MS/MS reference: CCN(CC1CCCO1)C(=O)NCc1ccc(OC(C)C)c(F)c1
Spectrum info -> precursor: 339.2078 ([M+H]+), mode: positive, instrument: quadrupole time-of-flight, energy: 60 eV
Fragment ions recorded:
67.054 : 7
77.039 : 24
82.065 : 7
83.073 : 3
84.081 : 21
85.065 : 13
105.033 : 13
112.112 : 12
125.040 : 100
130.123 : 9
